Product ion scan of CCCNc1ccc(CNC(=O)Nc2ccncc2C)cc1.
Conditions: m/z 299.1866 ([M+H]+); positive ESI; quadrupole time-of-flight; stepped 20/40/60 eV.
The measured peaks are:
strong, 30-100%: 109.077 [C6H9N2+] / 148.113 [C10H14N+]. medium, 5-30%: 106.066 [C7H8N+] / 135.056 [C7H7N2O+] / 299.187 [C17H23N4O+]. weak, 0-5%: 92.050 [C6H6N+] / 108.069 [C6H8N2+] / 119.074 [C8H9N+] / 152.082 [C7H10N3O+].
Ion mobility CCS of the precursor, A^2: 178.9
